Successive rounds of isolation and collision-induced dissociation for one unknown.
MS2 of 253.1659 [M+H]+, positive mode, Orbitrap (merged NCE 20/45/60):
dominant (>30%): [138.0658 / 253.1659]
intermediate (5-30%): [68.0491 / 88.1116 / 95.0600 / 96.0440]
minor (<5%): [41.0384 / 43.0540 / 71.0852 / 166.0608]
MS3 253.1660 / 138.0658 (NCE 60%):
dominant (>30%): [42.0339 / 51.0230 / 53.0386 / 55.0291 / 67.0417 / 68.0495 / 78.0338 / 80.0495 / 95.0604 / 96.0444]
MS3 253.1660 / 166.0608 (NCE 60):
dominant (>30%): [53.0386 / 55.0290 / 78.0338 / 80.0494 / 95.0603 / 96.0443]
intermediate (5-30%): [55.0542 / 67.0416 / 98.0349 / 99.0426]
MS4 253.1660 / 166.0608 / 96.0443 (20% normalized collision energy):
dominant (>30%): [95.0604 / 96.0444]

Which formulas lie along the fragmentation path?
C12H21N4O2+, minus C6H13NO gives C6H8N3O+
C12H21N4O2+, minus C5H13N gives C7H8N3O2+, minus C2H2N2O gives C5H6NO+
Question: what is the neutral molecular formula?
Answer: C12H20N4O2
Question: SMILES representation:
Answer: CC(C)CCNC(=O)C1CCn2c(n[nH]c2=O)C1
